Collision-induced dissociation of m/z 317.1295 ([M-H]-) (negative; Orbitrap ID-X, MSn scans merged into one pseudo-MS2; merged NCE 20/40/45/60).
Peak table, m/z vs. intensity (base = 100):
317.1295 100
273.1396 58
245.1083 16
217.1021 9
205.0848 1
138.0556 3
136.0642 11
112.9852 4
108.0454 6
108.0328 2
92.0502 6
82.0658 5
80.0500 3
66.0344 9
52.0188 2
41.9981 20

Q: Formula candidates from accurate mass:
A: C20H18N2O2 (-0.2 ppm), C9H23FN4O5S (-1.7 ppm), C17H19FN2O3 (-3.8 ppm); 22 CHNOPSFCl formulas within 5 ppm
Q: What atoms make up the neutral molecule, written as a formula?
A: C20H18N2O2
Q: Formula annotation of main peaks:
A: 273.1396 C19H17N2-; 245.1083 C17H13N2-; 136.0642 C7H8N2O-; 108.0454 C6H6NO-; 92.0502 C6H6N-; 82.0658 C5H8N-; 66.0344 C4H4N-; 41.9981 CNO-
Q: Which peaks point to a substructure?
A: 41.9981 = cyanate
Q: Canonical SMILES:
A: O=C(Nc1onc2c1CCCC2)c1ccc(-c2ccccc2)cc1
